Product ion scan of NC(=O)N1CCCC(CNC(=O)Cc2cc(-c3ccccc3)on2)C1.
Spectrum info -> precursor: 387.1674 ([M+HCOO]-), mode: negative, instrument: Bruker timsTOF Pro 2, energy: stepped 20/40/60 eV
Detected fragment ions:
above 30% of base peak: [298.1558 [C17H20N3O2-] 341.1615 [C18H21N4O3-]]
5-30%: [158.0605 [C10H8NO-]]
below 5%: [144.0451 [C9H6NO-] 200.0587]
CCS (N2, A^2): 191.8
